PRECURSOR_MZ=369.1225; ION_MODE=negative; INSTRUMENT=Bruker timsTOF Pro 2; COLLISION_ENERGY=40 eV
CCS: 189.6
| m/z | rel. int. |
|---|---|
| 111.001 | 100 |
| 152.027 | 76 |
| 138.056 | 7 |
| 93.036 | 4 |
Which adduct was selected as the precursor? [M+HCOO]-. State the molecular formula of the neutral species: C16H21ClN2O3. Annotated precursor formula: C17H22ClN2O5-. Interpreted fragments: 152.027 C8H7ClN-, 138.056 C7H8NO2-, 111.001 C6H4Cl-. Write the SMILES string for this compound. COCC(NC(=O)NC1C=CC(CO)C1)c1ccc(Cl)cc1.
